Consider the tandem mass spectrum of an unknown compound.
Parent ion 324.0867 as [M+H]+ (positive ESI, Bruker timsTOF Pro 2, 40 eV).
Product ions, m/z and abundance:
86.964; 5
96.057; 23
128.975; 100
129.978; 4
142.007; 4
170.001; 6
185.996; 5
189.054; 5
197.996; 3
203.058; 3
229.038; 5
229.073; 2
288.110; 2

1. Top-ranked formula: C13H14ClN5O3
2. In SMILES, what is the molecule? CNC(=O)C1Cn2c(C)nnc2CN1C(=O)c1ccoc1Cl
